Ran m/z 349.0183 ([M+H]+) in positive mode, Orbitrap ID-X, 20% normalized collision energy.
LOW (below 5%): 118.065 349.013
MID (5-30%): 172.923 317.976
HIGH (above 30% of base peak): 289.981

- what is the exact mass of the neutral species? 348.0110
- Which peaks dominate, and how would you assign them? 317.976 C14H9BrNO3+; 289.981 C13H9BrNO2+; 172.923 C5H2BrO2+
- What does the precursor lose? CH5N (methylamine) to 317.976
- Molecular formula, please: C15H13BrN2O3
- RDB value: 10
- What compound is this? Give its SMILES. N1(C(=O)c2ccc(Br)o2)c2ccccc2CC1C(=O)NC
